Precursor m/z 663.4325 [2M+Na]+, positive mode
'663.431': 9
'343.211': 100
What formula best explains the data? C17H28N4O2
Which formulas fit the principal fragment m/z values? 343.211 C17H28N4NaO2+
MS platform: Bruker timsTOF Pro 2
CE: stepped 20/40/60 eV
CCS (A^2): 261.0
